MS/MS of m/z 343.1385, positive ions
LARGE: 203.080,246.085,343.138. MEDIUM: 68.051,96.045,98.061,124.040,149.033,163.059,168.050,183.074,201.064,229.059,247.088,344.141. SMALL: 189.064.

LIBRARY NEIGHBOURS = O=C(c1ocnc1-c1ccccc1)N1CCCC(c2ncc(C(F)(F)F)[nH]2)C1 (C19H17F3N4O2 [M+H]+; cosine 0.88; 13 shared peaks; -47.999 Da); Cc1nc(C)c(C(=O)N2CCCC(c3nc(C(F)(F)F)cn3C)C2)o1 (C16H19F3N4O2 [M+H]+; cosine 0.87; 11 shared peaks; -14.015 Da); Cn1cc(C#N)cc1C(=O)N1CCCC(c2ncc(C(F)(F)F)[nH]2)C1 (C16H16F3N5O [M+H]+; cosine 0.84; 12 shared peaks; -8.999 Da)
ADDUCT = [M+H]+
FORMULA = C15H17F3N4O2
PRECURSOR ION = C15H18F3N4O2+
FRAGMENTS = 246.085 C10H11F3N3O+; 203.080 C9H10F3N2+; 149.033 C5H4F3N2+; 98.061 C5H8NO+; 96.045 C5H6NO+
RDBE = 8
SMILES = Cc1nc(C)c(C(=O)N2CCCC(c3ncc(C(F)(F)F)[nH]3)C2)o1
NAME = 1-(2,4-dimethyl-1,3-oxazole-5-carbonyl)-3-[5-(trifluoromethyl)-1H-imidazol-2-yl]piperidine
INSTRUMENT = Bruker timsTOF Pro 2
COLLISION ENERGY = 20/40/60 eV combined
CCS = 174.3
